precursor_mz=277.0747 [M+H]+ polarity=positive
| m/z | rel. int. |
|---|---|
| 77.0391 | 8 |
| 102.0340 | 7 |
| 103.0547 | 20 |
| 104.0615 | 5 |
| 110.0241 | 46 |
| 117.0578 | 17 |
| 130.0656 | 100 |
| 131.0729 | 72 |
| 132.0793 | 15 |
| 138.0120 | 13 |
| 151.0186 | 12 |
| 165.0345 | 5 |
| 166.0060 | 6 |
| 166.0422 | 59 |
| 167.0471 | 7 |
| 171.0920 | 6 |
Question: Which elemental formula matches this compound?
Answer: C14H13ClN2O2
Question: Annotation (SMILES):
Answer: Cc1cc(C(=O)N2CCCc3cccc(Cl)c32)no1
Question: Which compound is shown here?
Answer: 8-chloro-1-(5-methyl-1,2-oxazole-3-carbonyl)-1,2,3,4-tetrahydroquinoline
Question: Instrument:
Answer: Bruker timsTOF Pro 2
Question: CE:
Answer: 60 eV
Question: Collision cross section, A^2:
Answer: 155.2
